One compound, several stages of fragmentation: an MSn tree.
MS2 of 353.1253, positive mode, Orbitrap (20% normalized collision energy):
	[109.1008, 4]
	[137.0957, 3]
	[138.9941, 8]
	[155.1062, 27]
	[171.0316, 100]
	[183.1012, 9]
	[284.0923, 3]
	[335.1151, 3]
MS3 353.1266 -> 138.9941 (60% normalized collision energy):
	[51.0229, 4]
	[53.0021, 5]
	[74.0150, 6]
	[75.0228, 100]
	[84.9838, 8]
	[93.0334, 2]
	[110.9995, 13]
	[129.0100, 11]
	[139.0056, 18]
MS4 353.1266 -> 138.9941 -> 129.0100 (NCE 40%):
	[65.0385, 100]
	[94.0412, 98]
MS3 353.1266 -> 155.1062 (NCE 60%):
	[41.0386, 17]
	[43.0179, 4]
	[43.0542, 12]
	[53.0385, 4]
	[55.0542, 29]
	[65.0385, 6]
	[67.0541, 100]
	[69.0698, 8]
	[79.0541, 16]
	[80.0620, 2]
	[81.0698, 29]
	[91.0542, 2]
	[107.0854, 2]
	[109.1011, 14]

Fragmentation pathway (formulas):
C17H22ClN2O4+ -(C10H18N2O3)-> C7H4ClO+
C17H22ClN2O4+ -(C8H7ClN2O2)-> C9H15O2+
Question: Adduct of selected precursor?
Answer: [M+H]+
Question: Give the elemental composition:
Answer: C17H21ClN2O4
Question: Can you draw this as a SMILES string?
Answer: CC1(C(=O)O)CCC(C(=O)NNC(=O)c2ccccc2Cl)C1(C)C
